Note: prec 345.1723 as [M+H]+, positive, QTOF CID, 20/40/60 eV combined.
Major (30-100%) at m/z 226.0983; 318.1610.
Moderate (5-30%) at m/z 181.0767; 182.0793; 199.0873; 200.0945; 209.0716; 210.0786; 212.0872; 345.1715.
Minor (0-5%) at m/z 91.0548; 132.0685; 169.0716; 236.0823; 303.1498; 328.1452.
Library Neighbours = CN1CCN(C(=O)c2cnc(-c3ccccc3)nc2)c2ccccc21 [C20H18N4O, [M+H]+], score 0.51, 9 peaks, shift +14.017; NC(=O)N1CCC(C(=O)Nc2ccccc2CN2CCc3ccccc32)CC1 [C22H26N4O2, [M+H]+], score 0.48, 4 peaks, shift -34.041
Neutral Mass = 344.1637
Formula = C21H20N4O
Fragments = 328.1452 C21H18N3O+, 236.0823 C14H10N3O+, 226.0983 C13H12N3O+, 210.0786 C13H10N2O+, 209.0716 C13H9N2O+
Smiles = Cc1ncncc1C(=O)N1CCN(Cc2ccccc2)c2ccccc21
